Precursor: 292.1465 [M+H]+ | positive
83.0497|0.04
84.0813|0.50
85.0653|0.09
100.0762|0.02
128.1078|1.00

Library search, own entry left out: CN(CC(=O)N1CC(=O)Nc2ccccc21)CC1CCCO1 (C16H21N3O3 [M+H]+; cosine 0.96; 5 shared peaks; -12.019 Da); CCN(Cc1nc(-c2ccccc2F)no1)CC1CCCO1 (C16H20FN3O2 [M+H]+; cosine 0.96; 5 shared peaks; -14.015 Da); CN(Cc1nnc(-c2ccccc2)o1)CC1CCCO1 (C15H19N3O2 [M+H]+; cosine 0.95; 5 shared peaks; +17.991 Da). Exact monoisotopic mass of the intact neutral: 291.1383. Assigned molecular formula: C15H18FN3O2. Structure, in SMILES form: CN(Cc1nc(-c2ccccc2F)no1)CC1CCCO1. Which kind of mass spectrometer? Bruker timsTOF Pro 2. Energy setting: 40 eV. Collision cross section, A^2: 168.4.
